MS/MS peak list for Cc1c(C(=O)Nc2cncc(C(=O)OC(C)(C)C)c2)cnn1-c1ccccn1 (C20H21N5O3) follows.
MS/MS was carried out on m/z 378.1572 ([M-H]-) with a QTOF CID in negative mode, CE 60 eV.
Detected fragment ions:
Strong, over 30%: [93.046 [C5H5N2-]]
Medium, 5 to 30%: [92.039 [C5H4N2-],117.045,119.025 [C6H3N2O-],158.073 [C9H8N3-]]
Weak, up to 5%: [136.027,137.035 [C6H5N2O2-]]
